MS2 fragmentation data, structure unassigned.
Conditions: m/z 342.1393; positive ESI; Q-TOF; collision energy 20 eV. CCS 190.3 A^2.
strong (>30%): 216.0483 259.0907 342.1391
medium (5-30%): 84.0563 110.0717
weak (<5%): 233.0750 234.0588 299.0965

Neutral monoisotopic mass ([M+H]+): 342.1393 - 1.0073 = 341.1320 Da
Formula: C17H19N5OS, +2.9 ppm, RDBE 11 (one of 56 candidates at 10 ppm).
The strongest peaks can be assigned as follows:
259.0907 C14H15N2OS+, loss of C3H5N3
233.0750 C12H13N2OS+, loss of C5H7N3
216.0483 C12H10NOS+, loss of C5H10N4
110.0717 C5H8N3+, loss of C12H12N2OS
84.0563 C3H6N3+, loss of C14H14N2OS
Structural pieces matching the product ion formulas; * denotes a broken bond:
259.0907 *C(C)NC(=O)c1csc(-c2ccc(C)cc2C)n1
233.0750 *NC(=O)c1csc(-c2ccc(C)cc2C)n1
216.0483 *C(=O)c1csc(-c2ccc(C)cc2C)n1
110.0717 *C(C)c1nncn1C
The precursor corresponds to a C17H19N5OS species with structure Cc1ccc(-c2nc(C(=O)NC(C)c3nncn3C)cs2)c(C)c1.
